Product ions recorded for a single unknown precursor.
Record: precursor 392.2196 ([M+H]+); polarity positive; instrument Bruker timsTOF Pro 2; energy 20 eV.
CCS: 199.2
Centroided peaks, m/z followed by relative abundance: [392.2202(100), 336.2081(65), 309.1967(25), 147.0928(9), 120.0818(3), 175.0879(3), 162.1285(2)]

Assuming [M+H]+, subtracting the adduct gives 392.2196 - 1.0073 = 391.2123 Da for the neutral.
Searched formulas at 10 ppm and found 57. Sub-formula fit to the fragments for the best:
C18H34NO6P -0.1 ppm, 100%
C21H25N7O +0.7 ppm, 100%
C16H25F4N7 +4.0 ppm, 100%
Tie-break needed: C21H25N7O = C16H25F4N7 on fragment coverage. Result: C21H25N7O (+0.7 ppm, RDBE 13).
Working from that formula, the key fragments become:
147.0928 C9H11N2+, loss of C12H15N5O
120.0818 C8H10N+, loss of C13H16N6O
Best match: O=C(C1CCN(c2ccc3nnnn3n2)CC1)N1CCCCCc2ccccc21 [C21H25N7O]
